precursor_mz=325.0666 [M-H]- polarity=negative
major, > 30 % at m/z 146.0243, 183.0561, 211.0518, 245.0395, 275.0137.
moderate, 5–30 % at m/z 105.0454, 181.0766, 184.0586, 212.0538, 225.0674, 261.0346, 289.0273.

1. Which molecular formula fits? C14H15FN2O4S
2. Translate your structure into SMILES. COc1cc(F)c(S(=O)(=O)Nc2cc(C)ccn2)cc1OC
3. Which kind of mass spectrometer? Bruker timsTOF Pro 2
4. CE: 40 eV
5. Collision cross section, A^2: 173.6
